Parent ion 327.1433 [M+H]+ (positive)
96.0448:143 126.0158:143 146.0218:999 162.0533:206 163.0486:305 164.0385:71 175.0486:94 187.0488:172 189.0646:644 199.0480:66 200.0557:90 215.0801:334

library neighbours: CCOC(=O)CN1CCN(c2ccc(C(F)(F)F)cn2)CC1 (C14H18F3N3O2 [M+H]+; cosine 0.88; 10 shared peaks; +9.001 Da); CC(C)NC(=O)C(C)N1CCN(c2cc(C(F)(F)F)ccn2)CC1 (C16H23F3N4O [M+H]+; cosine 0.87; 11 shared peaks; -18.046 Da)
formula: C15H17F3N4O
precursor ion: C15H18F3N4O+
fragments: 215.0801 C10H10F3N2+; 200.0557 C9H7F3N2+; 189.0646 C8H8F3N2+; 187.0488 C8H6F3N2+; 175.0486 C7H6F3N2+; 163.0486 C6H6F3N2+; 146.0218 C6H3F3N+; 96.0448 C5H6NO+
smiles: Cc1cc(CN2CCN(c3ccc(C(F)(F)F)cn3)CC2)on1
instrument: Bruker timsTOF Pro 2
collision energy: 60 eV
ccs: 172.7
